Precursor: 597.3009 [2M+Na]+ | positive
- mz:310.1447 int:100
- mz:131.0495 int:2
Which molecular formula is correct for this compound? C14H25NO3S
What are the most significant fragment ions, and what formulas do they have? 310.1447 C14H25NNaO3S+
Functional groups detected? sulfonamide, pyrrolidine
Propose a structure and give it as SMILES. CC1CCC2(CCN(S(=O)(=O)C3CCOC3C)C2)C1
MS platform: Bruker timsTOF Pro 2
Which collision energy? 40 eV
CCS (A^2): 244.9
